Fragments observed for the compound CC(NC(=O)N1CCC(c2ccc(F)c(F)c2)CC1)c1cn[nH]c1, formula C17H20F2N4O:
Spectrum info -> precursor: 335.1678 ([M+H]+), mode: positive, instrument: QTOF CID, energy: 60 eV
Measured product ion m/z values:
68.050/9.5 69.046/4.8 95.061/100.0 127.036/88.0 133.045/16.3 139.036/5.4 141.052/13.6 146.053/7.9 151.036/7.5 153.052/29.2 164.044/3.1 165.051/4.4 166.059/7.1 181.083/4.8 182.080/2.7 198.109/3.5
